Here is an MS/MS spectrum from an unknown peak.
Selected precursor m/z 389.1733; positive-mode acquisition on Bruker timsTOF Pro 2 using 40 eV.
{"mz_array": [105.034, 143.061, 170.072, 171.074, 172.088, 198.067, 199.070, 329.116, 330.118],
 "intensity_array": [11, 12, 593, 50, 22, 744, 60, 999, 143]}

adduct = [M+H]+
formula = C21H20N6O2
groups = amide, aniline nitrogen, benzene ring, furan, pyrazole, pyrimidine
smiles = CC(C)n1nc(-c2ccco2)cc1NC(=O)c1cccc(Nc2ncccn2)c1
